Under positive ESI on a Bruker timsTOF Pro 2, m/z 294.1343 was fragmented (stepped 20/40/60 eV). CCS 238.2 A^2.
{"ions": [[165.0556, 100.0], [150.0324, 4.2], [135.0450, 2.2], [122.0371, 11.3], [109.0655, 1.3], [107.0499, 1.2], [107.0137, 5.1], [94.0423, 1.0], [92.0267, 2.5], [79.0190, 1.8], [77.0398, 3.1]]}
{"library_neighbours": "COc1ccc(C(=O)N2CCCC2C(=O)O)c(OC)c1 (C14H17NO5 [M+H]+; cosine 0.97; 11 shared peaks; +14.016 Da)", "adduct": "[M+H]+", "formula": "C15H19NO5", "smiles": "COc1ccc(C(=O)N2CCCCC2C(=O)O)c(OC)c1", "name": "1-(2,4-dimethoxybenzoyl)piperidine-2-carboxylic acid"}
